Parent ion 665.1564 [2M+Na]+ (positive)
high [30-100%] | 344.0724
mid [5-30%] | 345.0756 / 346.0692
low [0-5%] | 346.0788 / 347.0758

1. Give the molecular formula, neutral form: C16H16FNO3S
2. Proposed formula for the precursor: C32H32F2N2NaO6S2+
3. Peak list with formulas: 344.0724 C16H16FNNaO3S+
4. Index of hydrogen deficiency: 9
5. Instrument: Bruker timsTOF Pro 2
6. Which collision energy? 20 eV
7. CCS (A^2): 248.3
